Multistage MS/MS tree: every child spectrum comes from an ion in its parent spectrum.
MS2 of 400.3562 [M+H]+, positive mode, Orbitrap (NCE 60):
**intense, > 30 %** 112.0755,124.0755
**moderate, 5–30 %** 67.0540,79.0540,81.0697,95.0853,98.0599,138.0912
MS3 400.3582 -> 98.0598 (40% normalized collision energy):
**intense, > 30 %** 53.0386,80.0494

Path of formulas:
C27H46NO+ -(C22H38)-> C5H8NO+
formula	C27H45NO
class	Lipids and lipid-like molecules > Steroids and steroid derivatives
smiles	CC(C)CCCC(C)C1CCC2C3CCC4=CC(=NO)CCC4(C)C3CCC12C
name	Olesoxime
